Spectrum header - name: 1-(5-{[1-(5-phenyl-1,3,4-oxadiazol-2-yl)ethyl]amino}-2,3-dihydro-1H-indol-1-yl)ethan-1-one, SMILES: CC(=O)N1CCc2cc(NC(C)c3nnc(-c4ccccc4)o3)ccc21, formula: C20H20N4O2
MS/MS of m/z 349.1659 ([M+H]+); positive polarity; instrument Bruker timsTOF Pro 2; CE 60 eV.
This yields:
30-100% | 119.0736 / 133.0779 / 134.0845 / 159.0917 / 161.1079
5-30% | 77.0388 / 105.0339 / 116.0501 / 118.0658 / 144.0809 / 157.0778 / 158.0843 / 160.1000 / 169.0773 / 171.0798 / 171.0918 / 184.0877 / 186.1024 / 203.1186
Collision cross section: 189.2
